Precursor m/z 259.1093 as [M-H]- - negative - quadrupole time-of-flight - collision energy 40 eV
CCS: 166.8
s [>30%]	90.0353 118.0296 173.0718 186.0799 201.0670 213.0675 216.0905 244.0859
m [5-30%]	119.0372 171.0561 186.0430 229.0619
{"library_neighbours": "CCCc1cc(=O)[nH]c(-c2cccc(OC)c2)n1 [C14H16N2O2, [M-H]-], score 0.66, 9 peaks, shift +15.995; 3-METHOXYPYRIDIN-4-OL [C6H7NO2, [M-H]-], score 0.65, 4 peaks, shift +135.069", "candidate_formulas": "C6H18ClFN6O2 (+0.8 ppm), C9H19F3N2OS (-1.7 ppm), C14H16N2O3 (+1.9 ppm), C14H16F4 (-8.6 ppm); 18 CHNOPSFCl formulas within 10 ppm", "formula": "C14H16N2O3", "fragments": "244.0859 C13H12N2O3-, 216.0905 C12H12N2O2-, 201.0670 C11H9N2O2-", "neutral_losses": "CH3 (a methyl radical) to 244.0859", "smiles": "COCCc1cc(=O)[nH]c(-c2cccc(OC)c2)n1"}
